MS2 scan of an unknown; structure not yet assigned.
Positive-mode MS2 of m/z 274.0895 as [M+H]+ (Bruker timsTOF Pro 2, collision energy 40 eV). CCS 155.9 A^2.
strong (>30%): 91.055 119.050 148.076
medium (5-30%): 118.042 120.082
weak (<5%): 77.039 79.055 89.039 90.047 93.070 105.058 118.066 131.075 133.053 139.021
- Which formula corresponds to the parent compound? C15H15NO2S
- So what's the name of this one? 3-{[(2-hydroxyphenyl)sulfanyl]methyl}-N-methylbenzamide
- Predicted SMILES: CNC(=O)c1cccc(CSc2ccccc2O)c1
